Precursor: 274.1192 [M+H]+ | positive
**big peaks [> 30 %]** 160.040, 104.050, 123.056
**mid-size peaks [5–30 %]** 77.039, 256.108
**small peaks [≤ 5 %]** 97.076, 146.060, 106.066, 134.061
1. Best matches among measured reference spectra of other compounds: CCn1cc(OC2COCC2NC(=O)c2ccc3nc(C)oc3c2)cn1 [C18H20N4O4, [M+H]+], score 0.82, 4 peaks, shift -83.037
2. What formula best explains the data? C14H15N3O3
3. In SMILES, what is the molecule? C(=O)(Nc1ccc(C)cc1C(=O)O)c1cc(C)nn1C
4. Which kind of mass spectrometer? Bruker timsTOF Pro 2
5. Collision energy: 40 eV
6. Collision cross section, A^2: 165.0
